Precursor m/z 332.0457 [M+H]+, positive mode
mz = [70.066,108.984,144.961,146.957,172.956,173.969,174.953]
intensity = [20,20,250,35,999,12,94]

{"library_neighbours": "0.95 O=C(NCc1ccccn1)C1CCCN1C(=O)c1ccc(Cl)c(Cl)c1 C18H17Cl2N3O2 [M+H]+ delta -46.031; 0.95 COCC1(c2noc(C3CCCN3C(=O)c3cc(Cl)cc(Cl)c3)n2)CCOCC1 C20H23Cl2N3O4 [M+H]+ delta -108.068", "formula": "C14H15Cl2NO4", "fragments": "172.956 C7H3Cl2O+, 144.961 C6H3Cl2+", "smiles": "O=C(O)CN(C(=O)c1ccc(Cl)c(Cl)c1)C1CCOCC1", "name": "2-[1-(3,4-dichlorophenyl)-N-(oxan-4-yl)formamido]acetic acid", "instrument": "Bruker timsTOF Pro 2", "collision_energy": "40 eV", "ccs": "246.3"}
